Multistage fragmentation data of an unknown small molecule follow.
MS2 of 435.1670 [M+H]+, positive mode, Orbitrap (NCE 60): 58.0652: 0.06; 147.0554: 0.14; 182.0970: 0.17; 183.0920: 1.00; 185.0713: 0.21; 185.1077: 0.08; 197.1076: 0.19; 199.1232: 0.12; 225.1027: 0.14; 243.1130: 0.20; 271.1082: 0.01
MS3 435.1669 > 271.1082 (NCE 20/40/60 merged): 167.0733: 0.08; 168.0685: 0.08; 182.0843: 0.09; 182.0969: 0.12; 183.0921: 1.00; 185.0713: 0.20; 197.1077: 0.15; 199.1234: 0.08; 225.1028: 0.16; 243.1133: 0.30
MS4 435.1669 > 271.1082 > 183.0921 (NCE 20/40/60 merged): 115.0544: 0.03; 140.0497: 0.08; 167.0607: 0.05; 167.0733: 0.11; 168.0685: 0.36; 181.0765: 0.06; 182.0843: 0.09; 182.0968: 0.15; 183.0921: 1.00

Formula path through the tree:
C23H23N4O5+ -(C8H8N2O2)-> C15H15N2O3+ -(C3H4O3)-> C12H11N2+
Which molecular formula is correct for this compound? C23H22N4O5. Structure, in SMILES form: CC1(C)NC2N(C1=O)c1ccccc1C2(O)CC(C(=O)O)n1cnc2ccccc2c1=O. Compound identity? Tryptoquivaline Q.
